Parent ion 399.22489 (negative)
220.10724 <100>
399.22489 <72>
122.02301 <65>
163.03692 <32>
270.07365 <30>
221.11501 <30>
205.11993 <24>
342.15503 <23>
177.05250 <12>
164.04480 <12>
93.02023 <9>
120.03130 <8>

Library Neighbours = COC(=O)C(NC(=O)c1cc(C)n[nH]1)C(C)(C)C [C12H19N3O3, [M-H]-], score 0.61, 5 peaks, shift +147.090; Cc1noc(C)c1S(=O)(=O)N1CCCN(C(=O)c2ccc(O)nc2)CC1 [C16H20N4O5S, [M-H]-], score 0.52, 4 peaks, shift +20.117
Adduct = [M-H]-
Candidate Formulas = C19H30F6N2 (+2.1 ppm), C19H28N8O2 (-3.4 ppm), C17H35F2N2O4P (+4.8 ppm); 30 CHNOPSFCl formulas within 5 ppm
Formula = C19H28N8O2
Fragments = 270.07365 C11H8N7O2-, 221.11501 C9H13N6O-, 220.10724 C9H12N6O-, 205.11993 C9H13N6-, 163.03692 C5H3N6O-
Smiles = CCCCNc1nc(N)c2[nH]c(=O)n(Cc3ccc(OCCN(C)C)nc3)c2n1
Instrument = Orbitrap ID-X
Collision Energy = NCE 20/45/60 merged
